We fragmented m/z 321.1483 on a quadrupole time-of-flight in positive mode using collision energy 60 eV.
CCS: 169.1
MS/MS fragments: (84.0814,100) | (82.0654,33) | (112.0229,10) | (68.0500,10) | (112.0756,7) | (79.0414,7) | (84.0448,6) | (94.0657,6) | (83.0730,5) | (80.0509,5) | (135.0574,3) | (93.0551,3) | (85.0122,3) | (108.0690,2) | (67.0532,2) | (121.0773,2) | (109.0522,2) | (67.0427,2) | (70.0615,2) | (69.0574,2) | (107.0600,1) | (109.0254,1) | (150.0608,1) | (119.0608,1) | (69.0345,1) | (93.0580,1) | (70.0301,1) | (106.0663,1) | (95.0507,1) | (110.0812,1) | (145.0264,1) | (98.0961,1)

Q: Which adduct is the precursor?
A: [M+H]+
Q: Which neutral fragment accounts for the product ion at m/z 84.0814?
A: C8H15NO5S
Q: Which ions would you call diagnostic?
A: 84.0814 = tetrahydropyridinium (piperidine type)
Q: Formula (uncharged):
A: C13H24N2O5S
Q: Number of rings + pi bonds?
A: 3
Q: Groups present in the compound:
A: carboxylic acid; amide; sulfonamide; piperidine
Q: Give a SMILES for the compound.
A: CCCCS(=O)(=O)N1CCC(C(=O)NCCC(=O)O)CC1
